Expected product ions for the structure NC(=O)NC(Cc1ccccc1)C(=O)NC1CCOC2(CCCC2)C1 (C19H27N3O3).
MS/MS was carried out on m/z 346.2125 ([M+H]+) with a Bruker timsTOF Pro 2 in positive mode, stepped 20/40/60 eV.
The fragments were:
120.081 100
165.103 36
303.207 31
121.096 22
163.087 19
93.071 18
191.082 17
139.112 16
95.086 14
103.055 13
79.055 10
208.108 8
